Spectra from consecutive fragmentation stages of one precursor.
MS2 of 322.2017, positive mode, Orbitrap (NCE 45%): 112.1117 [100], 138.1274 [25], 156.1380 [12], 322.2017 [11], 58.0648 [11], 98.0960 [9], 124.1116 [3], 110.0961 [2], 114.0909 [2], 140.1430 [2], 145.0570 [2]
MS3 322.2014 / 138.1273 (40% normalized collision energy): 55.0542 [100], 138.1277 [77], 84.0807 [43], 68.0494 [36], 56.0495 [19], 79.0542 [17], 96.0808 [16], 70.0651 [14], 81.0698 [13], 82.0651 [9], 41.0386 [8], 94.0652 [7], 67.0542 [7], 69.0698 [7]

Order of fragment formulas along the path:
C18H28NO4+, minus C9H12O4 gives C9H16N+
1. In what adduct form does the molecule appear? [M+H]+
2. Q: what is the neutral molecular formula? C18H27NO4
3. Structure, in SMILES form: COc1cc(C(C)=O)ccc1OCC(O)CN1CCCCCC1
